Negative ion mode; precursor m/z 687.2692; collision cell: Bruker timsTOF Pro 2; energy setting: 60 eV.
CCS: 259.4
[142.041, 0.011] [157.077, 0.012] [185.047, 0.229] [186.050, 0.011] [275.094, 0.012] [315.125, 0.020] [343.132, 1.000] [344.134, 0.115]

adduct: [2M-H]-
formula: C19H16N6O
smiles: O=C(Nc1cccc(-c2nnc[nH]2)c1)c1cccc(Cn2ccnc2)c1
name: 3-[(1H-imidazol-1-yl)methyl]-N-[3-(4H-1,2,4-triazol-3-yl)phenyl]benzamide
